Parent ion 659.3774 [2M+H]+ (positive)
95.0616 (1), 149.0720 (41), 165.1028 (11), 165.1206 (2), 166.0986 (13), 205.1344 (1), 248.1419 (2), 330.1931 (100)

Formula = C17H23N5O2
Precursor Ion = C34H47N10O4+
Smiles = CN(C)c1ccc(C(=O)NC2CCCOC2c2cnn(C)c2)cn1
Instrument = Bruker timsTOF Pro 2
Collision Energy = 20/40/60 eV combined
Ccs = 248.7
